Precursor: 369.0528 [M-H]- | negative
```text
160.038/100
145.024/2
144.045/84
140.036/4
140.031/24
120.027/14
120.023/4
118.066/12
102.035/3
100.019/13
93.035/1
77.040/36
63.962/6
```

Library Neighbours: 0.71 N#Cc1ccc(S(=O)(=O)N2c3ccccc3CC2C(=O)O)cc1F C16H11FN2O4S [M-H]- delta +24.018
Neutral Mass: 370.0599
Formula: C16H13F3N2O3S
Fragments: 160.038 C7H5F3N-; 144.045 C9H6NO-; 77.040 C6H5-
Rdbe: 10
Smiles: c12ccccc1S(=O)(=O)CC2NC(=O)Nc1ccc(C(F)(F)F)cc1
Name: 3-(1,1-dioxo-2,3-dihydro-1lambda6-benzothiophen-3-yl)-1-[4-(trifluoromethyl)phenyl]urea
Instrument: Bruker timsTOF Pro 2
Collision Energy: 60 eV
Ccs: 182.4
